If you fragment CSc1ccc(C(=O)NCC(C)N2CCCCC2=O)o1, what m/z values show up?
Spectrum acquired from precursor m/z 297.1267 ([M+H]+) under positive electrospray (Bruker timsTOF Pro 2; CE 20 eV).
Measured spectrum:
140.1075 (100, C8H14NO+), 183.1135 (80, C9H15N2O2+), 297.1275 (19, C14H21N2O3S+), 279.1168 (17, C14H19N2O2S+), 198.0591 (15, C9H12NO2S+), 139.1235 (9, C8H15N2+), 141.0010 (3, C6H5O2S+)
CCS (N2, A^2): 170.4
